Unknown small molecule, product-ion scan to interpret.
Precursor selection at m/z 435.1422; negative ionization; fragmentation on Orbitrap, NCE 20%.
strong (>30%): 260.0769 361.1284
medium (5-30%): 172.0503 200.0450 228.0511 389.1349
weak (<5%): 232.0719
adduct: [M+HCOO]-
neutral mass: 390.1440
precursor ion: C21H19N6O5-
fragments: 389.1349 C20H17N6O3-
neutral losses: CH2O2 (formic acid from the adduct) to 389.1349
formula: C20H18N6O3
rdbe: 15
class: Benzene and substituted derivatives
groups: ester; amide; methoxy; benzene ring; indole
smiles: COC(=O)C(Cc1c[nH]c2ccccc12)NC(=O)c1ccc(-n2cnnn2)cc1
